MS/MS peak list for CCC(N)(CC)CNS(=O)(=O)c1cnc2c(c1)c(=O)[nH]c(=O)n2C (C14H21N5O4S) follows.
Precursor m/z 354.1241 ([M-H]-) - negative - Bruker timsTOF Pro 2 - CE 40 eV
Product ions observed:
> 55.0530=7.1
> 134.1159=7.1
> 179.9969=61.1
> 223.0062=69.0
> 224.0069=85.0
> 240.0078=100.0 <C8H6N3O4S->
> 246.1449=7.1
> 247.1569=96.4
> 252.0689=7.1
> 311.1067=13.5
> 311.1178=97.7 <C13H19N4O3S->
